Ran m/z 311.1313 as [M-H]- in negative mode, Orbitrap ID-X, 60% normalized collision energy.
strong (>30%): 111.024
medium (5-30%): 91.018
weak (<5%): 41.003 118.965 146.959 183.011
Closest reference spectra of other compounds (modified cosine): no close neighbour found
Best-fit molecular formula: C17H17FN4O
Substructure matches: benzene ring, pyrazole, aryl fluoride
Candidate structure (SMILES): c1(NCCOc2ccc(F)cc2)nccn2nc(C3CC3)cc12
